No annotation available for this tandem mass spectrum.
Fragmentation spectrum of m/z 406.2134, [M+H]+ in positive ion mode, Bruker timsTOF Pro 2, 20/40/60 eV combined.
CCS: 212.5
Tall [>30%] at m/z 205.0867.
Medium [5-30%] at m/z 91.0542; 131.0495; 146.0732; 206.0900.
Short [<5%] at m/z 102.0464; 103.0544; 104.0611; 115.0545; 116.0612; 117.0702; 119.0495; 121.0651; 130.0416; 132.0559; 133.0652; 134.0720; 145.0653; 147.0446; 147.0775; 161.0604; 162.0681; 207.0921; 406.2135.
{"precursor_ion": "C24H28N3O3+", "diagnostic_ions": "91.0542 = benzyl/tropylium", "formula": "C24H27N3O3", "rdbe": "13", "groups": "amide; methoxy; tertiary amine; nitrile; benzene ring; piperazine", "smiles": "C=CCc1cc(C(=O)N2CCN(Cc3ccc(C#N)cc3)CC2)cc(OC)c1OC"}
